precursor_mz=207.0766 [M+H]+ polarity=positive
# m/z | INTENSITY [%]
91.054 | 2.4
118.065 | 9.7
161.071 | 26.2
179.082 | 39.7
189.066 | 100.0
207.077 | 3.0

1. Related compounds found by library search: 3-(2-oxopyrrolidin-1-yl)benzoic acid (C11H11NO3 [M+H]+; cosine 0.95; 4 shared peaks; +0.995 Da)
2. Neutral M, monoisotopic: 206.0691
3. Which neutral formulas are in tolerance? C10H10N2O3 (+0.9 ppm), C8H12F2N2S (+1.9 ppm), C7H11FN2O4 (-4.7 ppm)
4. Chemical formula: C10H10N2O3
5. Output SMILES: O=C(O)c1cccc(N2CCNC2=O)c1
6. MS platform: Orbitrap ID-X
7. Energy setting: 30% (normalized)
